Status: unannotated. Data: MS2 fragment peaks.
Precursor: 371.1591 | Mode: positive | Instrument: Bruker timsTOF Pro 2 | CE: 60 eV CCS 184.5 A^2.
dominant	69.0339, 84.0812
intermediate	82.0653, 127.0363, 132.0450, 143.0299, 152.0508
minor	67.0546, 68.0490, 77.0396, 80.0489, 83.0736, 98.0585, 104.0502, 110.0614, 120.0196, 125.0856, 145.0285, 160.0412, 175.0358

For [M+H]+ the neutral molecule weighs 371.1591 - 1.0073 = 370.1518.
Mass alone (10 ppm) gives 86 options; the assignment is C18H21F3N2O3, error +3.8 ppm, RDBE 8.
Consistent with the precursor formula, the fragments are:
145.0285 C9H5O2+, loss of C9H17F3N2O
143.0299 C7H5F2O+, loss of C11H17FN2O2
84.0812 C5H10N+, loss of C13H12F3NO3; tetrahydropyridinium (piperidine type)
83.0736 C5H9N+, loss of C13H13F3NO3
82.0653 C5H8N+, loss of C13H14F3NO3
69.0339 C4H5O+, loss of C14H17F3N2O2
67.0546 C5H7+, loss of C13H15F3N2O3
Fragments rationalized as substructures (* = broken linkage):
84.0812 *C1CCN(*)CC1
83.0736 *C1CCN(*)CC1
82.0653 *C1CCN(*)CC1
69.0339 *C(=O)C1CC1
Everything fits O=C(COc1ccccc1C(F)(F)F)NC1CCN(C(=O)C2CC2)CC1, a C18H21F3N2O3 molecule.
